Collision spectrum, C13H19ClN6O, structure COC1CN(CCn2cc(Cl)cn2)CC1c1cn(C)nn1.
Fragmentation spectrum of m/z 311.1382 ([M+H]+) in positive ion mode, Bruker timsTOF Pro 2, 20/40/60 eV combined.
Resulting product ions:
68.0496 9 [C4H6N+]
80.0496 11 [C5H6N+]
82.0654 9 [C5H8N+]
94.0656 23 [C6H8N+]
106.0656 12 [C7H8N+]
107.0634 23
108.0812 12 [C7H10N+]
111.0684 12
121.0764 9 [C7H9N2+]
122.0842 19 [C7H10N2+]
126.0919 23 [C7H12NO+]
133.0768 7
134.0839 12
149.1077 10
209.1402 45 [C10H17N4O+]
311.1386 100 [C13H20ClN6O+]
CCS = 169.9
